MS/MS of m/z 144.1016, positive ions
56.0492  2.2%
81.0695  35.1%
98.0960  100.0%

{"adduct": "[M+H]+", "neutral_mass": "143.0946", "candidate_formulas": "C7H13NO2 (-2.1 ppm)", "formula": "C7H13NO2", "neutral_losses": "CH2O2 (formic acid (or H2O + CO)) to 98.0960", "class": "Carboxylic acids and derivatives", "groups": "carboxylic acid; primary amine", "name": "Cyclopentylglycine", "smiles": "NC(C(=O)O)C1CCCC1", "instrument": "Orbitrap ID-X", "collision_energy": "NCE 30%"}
